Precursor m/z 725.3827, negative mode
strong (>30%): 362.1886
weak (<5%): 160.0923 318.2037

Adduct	[2M-H]-
Neutral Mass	363.1958
Formula	C19H26FN3O3
Fragments	362.1886 C19H25FN3O3-
Instrument	Bruker timsTOF Pro 2
Collision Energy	40 eV
Ccs	260.8
